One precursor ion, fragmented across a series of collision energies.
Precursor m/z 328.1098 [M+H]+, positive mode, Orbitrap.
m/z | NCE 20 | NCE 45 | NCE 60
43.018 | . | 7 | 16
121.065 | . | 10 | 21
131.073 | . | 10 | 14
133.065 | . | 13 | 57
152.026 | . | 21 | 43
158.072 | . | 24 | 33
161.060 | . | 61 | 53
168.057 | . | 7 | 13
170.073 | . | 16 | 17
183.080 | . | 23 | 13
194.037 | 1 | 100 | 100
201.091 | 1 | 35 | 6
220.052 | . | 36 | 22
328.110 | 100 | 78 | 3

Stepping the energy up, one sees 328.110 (C19H19ClNO2+) lose its lead to 194.037 (C10H9ClNO+).
Q: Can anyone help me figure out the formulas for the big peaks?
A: 220.052 C12H11ClNO+; 201.091 C13H13O2+; 194.037 C10H9ClNO+; 183.080 C13H11O+; 168.057 C9H11ClN+; 161.060 C10H9O2+; 152.026 C8H7ClN+; 133.065 C9H9O+
Q: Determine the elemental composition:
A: C19H18ClNO2
Q: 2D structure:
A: C1=C(Nc2ccc(Cl)cc2)CC(c2ccc(OC)cc2)CC1=O
